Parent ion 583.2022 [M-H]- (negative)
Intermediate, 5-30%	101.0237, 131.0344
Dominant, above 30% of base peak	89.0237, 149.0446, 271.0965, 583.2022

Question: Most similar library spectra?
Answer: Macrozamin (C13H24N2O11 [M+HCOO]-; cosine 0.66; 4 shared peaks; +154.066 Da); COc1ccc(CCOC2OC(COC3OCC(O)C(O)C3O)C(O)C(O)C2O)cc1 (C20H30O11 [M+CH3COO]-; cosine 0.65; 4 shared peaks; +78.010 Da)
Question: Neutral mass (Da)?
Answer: 584.2105
Question: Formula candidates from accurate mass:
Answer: C31H40Cl2F2O2S (+0.1 ppm), C23H35ClF6N2O6 (+1.2 ppm), C27H36O14 (-1.8 ppm), C38H27F3N2O (+3.3 ppm), C18H30F2N10O10 (-3.4 ppm); 333 CHNOPSFCl formulas within 5 ppm
Question: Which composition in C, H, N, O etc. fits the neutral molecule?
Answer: C27H36O14
Question: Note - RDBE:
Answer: 10
Question: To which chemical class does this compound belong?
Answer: Benzopyrans
Question: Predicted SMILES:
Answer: COc1c2c(cc3oc(C)cc(=O)c13)OC(C(C)(C)OC1OC(COC3OCC(O)(CO)C3O)C(O)C(O)C1O)C2
Question: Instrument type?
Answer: Orbitrap ID-X
Question: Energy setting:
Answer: NCE 20
